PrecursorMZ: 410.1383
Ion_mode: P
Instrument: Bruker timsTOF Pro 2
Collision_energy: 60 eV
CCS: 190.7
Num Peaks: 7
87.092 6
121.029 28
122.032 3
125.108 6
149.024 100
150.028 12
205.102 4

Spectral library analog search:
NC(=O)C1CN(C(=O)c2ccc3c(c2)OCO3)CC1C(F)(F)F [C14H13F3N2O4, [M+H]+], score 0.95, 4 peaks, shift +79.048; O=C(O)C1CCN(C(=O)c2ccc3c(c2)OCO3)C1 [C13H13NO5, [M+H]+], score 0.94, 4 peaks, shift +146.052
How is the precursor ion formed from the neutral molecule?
[M+H]+
Neutral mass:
409.1308
Formulas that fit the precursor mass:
C18H23N3O6S (+0.7 ppm), C13H26F2NO9P (-0.7 ppm), C13H27Cl2F2N5OS (+7.0 ppm), C17H15F4N7O (+8.8 ppm), C17H23F4N3S2 (+10.0 ppm); 163 CHNOPSFCl formulas within 10 ppm
Identify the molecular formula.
C18H23N3O6S
Annotated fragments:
149.024 C8H5O3+, 125.108 C7H13N2+, 121.029 C7H5O2+, 87.092 C4H11N2+
Elucidated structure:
O=C(NCC(=O)N1CCN(C2CCS(=O)(=O)C2)CC1)c1ccc2c(c1)OCO2
